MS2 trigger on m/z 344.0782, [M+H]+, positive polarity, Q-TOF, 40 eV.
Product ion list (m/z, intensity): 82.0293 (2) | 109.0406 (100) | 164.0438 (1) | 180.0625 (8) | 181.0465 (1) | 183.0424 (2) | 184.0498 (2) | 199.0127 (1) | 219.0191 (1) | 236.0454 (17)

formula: C15H13ClF3N3O
groups: amide, benzene ring, pyrazole, trifluoromethyl, aryl chloride
smiles: Cc1[nH]ncc1C(=O)NC1(c2cc(C(F)(F)F)ccc2Cl)CC1
